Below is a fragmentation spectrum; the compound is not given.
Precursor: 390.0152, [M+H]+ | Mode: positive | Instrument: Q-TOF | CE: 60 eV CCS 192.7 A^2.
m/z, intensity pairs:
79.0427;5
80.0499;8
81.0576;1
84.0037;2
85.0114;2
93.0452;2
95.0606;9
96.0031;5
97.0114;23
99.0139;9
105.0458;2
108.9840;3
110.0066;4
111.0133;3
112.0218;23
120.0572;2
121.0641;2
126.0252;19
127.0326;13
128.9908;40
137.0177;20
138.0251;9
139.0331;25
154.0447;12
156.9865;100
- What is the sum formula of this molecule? C14H13ClFN3O3S2
- Structure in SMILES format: CS(=O)(=O)Nc1nc2c(s1)CN(C(=O)c1ccc(F)c(Cl)c1)CC2
- Assigned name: N-[5-(3-chloro-4-fluorobenzoyl)-4H,5H,6H,7H-[1,3]thiazolo[5,4-c]pyridin-2-yl]methanesulfonamide
